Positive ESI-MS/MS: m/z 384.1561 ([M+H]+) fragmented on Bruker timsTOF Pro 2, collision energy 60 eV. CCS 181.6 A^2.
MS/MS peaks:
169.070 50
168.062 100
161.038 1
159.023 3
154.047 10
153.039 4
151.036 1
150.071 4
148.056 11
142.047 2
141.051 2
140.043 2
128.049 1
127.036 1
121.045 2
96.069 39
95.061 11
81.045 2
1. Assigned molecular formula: C18H23F2N3O2S
2. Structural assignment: Cc1nn(C(C)(C)C)c(C)c1S(=O)(=O)N1CCCc2ccc(F)c(F)c21
